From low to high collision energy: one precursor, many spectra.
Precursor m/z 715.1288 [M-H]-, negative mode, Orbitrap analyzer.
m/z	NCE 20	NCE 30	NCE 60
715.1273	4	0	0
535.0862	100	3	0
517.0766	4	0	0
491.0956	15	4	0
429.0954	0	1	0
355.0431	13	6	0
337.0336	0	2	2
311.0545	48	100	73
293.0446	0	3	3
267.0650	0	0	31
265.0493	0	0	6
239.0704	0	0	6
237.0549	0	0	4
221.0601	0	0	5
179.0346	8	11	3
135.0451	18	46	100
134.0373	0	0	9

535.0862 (C27H19O12-) rules the low-energy spectrum, and 135.0451 (C8H7O2-) rules the high-energy one.
Fragments: 535.0862 C27H19O12-; 491.0956 C26H19O10-; 355.0431 C18H11O8-; 311.0545 C17H11O6-; 267.0650 C16H11O4-; 179.0346 C9H7O4-; 135.0451 C8H7O2-
Formula: C36H28O16
Class: Phenylpropanoids and polyketides > 2-arylbenzofuran flavonoids
Np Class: Shikimates and Phenylpropanoids > Lignans
Name: Schizotenuin A
Smiles: Oc1cc(C=CC(=O)OC(Cc2ccc(O)c(O)c2)C(=O)O)cc2c(C(=O)OC(Cc3ccc(O)c(O)c3)C(=O)O)c(-c3ccc(O)c(O)c3)oc12
Main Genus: Lycopus
